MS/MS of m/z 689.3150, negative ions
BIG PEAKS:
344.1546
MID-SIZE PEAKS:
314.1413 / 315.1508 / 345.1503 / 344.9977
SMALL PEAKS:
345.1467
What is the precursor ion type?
[2M-H]-
So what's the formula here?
C17H20FN5O2
Instrument:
Bruker timsTOF Pro 2
CE:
60 eV
Collision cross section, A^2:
273.2
